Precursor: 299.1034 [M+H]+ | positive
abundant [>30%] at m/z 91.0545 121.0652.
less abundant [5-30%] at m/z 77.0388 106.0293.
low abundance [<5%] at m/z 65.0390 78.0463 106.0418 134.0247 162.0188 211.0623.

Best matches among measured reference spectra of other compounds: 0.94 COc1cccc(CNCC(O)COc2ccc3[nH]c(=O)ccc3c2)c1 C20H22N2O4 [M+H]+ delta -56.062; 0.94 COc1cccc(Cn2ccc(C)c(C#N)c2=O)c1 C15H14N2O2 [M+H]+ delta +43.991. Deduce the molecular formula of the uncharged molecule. C16H14N2O4. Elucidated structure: COc1cccc(CNC(=O)c2ncoc2-c2ccco2)c1. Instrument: Bruker timsTOF Pro 2. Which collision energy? 40 eV. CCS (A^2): 166.2.
